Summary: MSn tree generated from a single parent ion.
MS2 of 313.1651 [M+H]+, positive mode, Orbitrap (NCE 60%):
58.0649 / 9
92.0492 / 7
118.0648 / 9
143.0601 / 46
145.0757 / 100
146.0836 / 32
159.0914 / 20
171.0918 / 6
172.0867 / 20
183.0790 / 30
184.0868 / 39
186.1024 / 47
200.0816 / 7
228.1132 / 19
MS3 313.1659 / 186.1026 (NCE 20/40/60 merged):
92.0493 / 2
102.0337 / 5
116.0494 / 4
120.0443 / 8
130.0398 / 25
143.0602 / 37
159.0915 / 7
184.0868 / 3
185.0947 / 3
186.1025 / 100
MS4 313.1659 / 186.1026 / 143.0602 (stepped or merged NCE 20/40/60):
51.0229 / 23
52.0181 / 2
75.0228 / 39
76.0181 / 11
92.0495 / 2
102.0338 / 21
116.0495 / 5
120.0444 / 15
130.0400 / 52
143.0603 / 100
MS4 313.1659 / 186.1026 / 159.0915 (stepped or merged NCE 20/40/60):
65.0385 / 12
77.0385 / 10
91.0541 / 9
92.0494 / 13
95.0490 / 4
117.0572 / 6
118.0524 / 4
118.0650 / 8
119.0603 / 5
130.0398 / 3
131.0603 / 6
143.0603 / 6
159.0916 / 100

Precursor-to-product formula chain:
C17H21N4O2+, minus C6H9NO2 gives C11H12N3+, minus C2H5N gives C9H7N2+
C17H21N4O2+, minus C6H9NO2 gives C11H12N3+, minus CHN gives C10H11N2+
What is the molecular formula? C17H20N4O2. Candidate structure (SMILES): Cc1nc2ccccc2nc1N1CCOC(C(=O)NC2CC2)C1. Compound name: N-cyclopropyl-4-(3-methylquinoxalin-2-yl)morpholine-2-carboxamide.
